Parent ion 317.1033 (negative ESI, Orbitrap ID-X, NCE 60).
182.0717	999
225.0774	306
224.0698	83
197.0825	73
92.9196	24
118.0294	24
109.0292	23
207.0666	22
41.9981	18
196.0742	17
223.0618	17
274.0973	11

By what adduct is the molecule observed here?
[M-H]-
Determine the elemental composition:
C18H14N4O2
Which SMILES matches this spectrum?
Nc1cccc(-c2cc3c(Oc4cccc(O)c4)ncnc3[nH]2)c1
